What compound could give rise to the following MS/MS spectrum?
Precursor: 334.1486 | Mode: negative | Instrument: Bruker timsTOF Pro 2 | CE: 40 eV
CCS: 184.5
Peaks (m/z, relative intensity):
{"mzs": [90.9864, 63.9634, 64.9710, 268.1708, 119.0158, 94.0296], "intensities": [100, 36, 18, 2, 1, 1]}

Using [M-H]-, the arithmetic 334.1486 + 1.0073 gives 335.1559 Da for M.
Formula: C18H25NO3S, +1.1 ppm, RDBE 7 (one of 37 candidates at 10 ppm).
Explained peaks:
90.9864 C2H3O2S-, loss of C16H21NO
64.9710 HO2S-, loss of C18H23NO
63.9634 O2S-, loss of C18H24NO
Annotation: Cc1cccc(C2(CNC(=O)C3CCS(=O)(=O)C3)CCCC2)c1, C18H25NO3S
